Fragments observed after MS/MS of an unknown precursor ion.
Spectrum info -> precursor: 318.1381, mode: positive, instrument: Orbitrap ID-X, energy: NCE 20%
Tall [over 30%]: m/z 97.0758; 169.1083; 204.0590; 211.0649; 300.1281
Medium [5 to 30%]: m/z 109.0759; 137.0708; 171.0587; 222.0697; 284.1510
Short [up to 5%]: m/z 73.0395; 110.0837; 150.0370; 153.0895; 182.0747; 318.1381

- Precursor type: [M+H]+
- Elemental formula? C15H19N5OS
- Molecular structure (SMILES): Cc1cccc(NC(=S)NNC(=O)Cn2nc(C)cc2C)c1
- Which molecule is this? 2-[(3,5-dimethyl-1H-pyrazol-1-yl)acetyl]-N-(3-methylphenyl)hydrazinecarbothioamide
